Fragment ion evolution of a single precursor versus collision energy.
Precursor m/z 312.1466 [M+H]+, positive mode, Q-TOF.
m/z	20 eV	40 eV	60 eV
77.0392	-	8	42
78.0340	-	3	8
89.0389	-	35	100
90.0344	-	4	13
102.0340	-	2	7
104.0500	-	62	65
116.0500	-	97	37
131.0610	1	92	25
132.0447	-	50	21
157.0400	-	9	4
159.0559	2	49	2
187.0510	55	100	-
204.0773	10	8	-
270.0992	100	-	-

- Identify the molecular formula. C16H17N5O2
- Identify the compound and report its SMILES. O=C(Nc1cc[nH]n1)c1cc(C2CC2)nc2onc(C(C)C)c12
